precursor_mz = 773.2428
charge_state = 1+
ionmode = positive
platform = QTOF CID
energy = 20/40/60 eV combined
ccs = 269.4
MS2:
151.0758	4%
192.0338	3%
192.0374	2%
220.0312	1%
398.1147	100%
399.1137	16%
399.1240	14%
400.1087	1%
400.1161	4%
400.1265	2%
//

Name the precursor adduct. [2M+Na]+
Formula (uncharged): C18H21N3O4S
